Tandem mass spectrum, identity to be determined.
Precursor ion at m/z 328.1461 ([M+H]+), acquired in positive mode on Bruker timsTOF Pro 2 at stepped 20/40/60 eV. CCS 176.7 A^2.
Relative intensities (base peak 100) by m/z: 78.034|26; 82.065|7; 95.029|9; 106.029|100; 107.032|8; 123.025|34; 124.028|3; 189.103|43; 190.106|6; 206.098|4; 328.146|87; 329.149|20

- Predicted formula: C18H18FN3O2
- Top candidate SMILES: N#Cc1ccc(CN2CCC(NC(=O)c3ccccc3F)CC2)o1
